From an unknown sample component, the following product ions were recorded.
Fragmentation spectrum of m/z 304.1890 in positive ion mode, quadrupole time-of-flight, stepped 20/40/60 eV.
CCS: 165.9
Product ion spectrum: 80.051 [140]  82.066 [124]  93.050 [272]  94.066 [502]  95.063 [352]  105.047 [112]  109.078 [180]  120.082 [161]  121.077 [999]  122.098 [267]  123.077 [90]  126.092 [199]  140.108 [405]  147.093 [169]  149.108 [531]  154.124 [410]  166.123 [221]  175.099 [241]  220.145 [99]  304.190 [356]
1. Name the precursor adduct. [M+H]+
2. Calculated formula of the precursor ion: C14H22N7O+
3. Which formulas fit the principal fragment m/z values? 149.108 C9H13N2+; 121.077 C7H9N2+; 94.066 C6H8N+
4. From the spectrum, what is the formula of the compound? C14H21N7O
5. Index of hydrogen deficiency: 8
6. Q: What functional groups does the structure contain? tertiary amine; aniline nitrogen; piperidine; morpholine
7. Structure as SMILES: CC1CN(C2CCN(c3ccc4nnnn4n3)CC2)CCO1
